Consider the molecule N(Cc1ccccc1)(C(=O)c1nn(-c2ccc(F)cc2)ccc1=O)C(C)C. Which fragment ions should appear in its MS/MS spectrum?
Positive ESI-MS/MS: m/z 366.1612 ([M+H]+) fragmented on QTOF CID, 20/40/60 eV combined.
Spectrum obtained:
high [above 30% of base peak]: 91.055 [C7H7+]	366.162 [C21H21FN3O2+]
mid [5-30%]: 274.100 [C14H13FN3O2+]	216.058 [C11H7FN3O+]	324.115 [C18H15FN3O2+]
low [below 5%]: 189.046 [C10H6FN2O+]	217.046	134.040
CCS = 180.4
